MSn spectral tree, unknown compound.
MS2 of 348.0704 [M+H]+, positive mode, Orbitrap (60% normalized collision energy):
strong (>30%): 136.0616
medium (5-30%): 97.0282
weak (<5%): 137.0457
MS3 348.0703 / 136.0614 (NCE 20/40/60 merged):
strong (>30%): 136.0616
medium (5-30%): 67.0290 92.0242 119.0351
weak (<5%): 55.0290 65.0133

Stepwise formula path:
C10H15N5O7P+, minus C5H9O7P gives C5H6N5+
{"formula": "C10H14N5O7P", "class": "Purine ribonucleotides", "np_class": "Carbohydrates; Nucleosides; Purine nucleos(t)ides", "smiles": "c1(N)ncnc2c1ncn2C1OC(COP(=O)(O)O)C(O)C1O", "name": "5'-adenylic acid"}
